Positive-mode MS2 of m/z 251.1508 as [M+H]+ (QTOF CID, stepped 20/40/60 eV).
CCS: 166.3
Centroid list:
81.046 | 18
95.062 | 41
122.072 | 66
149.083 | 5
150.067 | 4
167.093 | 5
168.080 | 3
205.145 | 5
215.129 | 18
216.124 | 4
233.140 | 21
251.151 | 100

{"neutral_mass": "250.1430", "precursor_ion": "C12H19N4O2+", "fragments": "233.140 C12H17N4O+, 215.129 C12H15N4+, 205.145 C11H17N4+, 167.093 C7H11N4O+, 150.067 C7H8N3O+, 149.083 C7H9N4+, 122.072 C6H8N3+, 95.062 C5H7N2+", "neutral_losses": "H2O (water) to 233.140; H4O2 (two waters) to 215.129", "formula": "C12H18N4O2", "rdbe": "6", "groups": "amide, alcohol, aniline nitrogen, pyrimidine", "smiles": "CNc1nc(C)cc(C(=O)NCC2(O)CCC2)n1"}
